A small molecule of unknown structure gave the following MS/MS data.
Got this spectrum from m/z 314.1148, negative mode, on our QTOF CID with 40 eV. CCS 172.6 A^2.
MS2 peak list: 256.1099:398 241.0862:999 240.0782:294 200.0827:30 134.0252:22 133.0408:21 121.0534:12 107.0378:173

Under [M-H]-, neutral M equals 314.1148 + 1.0073 = 315.1221 Da.
With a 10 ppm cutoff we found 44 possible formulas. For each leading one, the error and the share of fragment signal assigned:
C16H17N3O4 +0.5 ppm, 100%
C9H17N9O2S -1.6 ppm, 100%
C10H18N7O3P +3.8 ppm, 100%
C12H13N9O2 +9.1 ppm, 100%
Fragment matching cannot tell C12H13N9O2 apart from C16H17N3O4; the correct formula is C16H17N3O4 (+0.5 ppm, RDBE 10).
Breaking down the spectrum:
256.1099 C14H14N3O2-, loss of C2H2O2
240.0782 C13H10N3O2-, loss of C3H6O2
200.0827 C11H10N3O-, loss of C5H6O3
107.0378 C6H5NO-, loss of C10H11N2O3
The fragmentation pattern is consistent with CN(C(=O)c1cnn(C2CC2)c1)c1ccc(OCC(=O)O)cc1, formula C16H17N3O4.
